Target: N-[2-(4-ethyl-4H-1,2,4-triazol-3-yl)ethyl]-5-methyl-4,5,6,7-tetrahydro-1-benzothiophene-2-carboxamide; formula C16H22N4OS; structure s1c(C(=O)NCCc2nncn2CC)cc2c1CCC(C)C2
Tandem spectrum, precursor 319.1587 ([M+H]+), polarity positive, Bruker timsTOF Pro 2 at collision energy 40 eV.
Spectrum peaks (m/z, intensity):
  ProductMz  I(rel) (%)  Annotation
    96.0566           8     C4H6N3+
   124.0878          23    C6H10N3+
   167.0934           3   C7H11N4O+
   179.0530         100   C10H11OS+
